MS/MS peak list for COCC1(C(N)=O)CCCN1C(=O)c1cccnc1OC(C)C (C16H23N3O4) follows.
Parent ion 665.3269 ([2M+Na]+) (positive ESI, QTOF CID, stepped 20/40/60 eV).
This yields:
Peak m/z: 144.006 181.095 302.112 344.158
RA: 46 105 273 1000
label: [C6H3NNaO2+] [C7H14N2NaO2+] [C13H17N3NaO4+] [C16H23N3NaO4+]
Collision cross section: 247.0
